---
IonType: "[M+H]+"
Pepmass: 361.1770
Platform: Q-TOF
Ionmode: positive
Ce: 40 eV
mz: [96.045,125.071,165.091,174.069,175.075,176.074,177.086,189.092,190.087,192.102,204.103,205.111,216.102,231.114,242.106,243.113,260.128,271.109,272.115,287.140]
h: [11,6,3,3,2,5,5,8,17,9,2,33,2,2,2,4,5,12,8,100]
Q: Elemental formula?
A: C19H24N2O5
Q: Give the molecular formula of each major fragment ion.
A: 287.140 C16H19N2O3+, 272.115 C15H16N2O3+, 271.109 C15H15N2O3+, 205.111 C12H15NO2+, 192.102 C11H14NO2+, 190.087 C11H12NO2+, 189.092 C12H13O2+, 96.045 C5H6NO+
Q: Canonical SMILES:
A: COC(=O)CC1c2cc(OC)c(OC)cc2CCN1Cc1cc(C)on1
Q: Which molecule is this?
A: methyl 2-{6,7-dimethoxy-2-[(5-methyl-1,2-oxazol-3-yl)methyl]-1,2,3,4-tetrahydroisoquinolin-1-yl}acetate
